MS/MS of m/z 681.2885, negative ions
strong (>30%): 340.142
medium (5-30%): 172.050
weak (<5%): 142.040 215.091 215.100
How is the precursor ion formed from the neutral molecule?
[2M-H]-
Give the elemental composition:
C17H19N5O3
Ion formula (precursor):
C34H37N10O6-
Identify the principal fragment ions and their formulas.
340.142 C17H18N5O3-; 172.050 C9H6N3O-
Functional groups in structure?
amide, lactam, pyridine
Structural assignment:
CNC(=O)C1CC(=O)N(C2CN(C(=O)c3c[nH]c4cccnc34)C2)C1
Which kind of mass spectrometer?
Bruker timsTOF Pro 2
Energy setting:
stepped 20/40/60 eV
Collision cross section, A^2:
246.5
